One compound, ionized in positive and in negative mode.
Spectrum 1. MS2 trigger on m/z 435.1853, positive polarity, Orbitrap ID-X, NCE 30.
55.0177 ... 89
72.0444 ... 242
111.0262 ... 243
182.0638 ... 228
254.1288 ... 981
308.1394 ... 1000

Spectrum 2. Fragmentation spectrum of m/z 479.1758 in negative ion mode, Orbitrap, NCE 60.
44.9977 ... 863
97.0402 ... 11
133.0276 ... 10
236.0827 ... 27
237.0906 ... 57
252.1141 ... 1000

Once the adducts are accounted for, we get 434.1780 from 435.1853 as [M+H]+, 434.1776 from 479.1758 as [M+HCOO]-.
What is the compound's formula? C24H26N4O2S. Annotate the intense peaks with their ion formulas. from the [M+H]+ precursor, 308.1394 C18H18N3O2+, 254.1288 C15H16N3O+, 182.0638 C9H12NOS+, 111.0262 C6H7S+, 72.0444 C3H6NO+. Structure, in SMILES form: CC(C)c1ccc(-c2cc3c(=O)n(CCC(=O)NCCc4cccs4)ccn3n2)cc1.
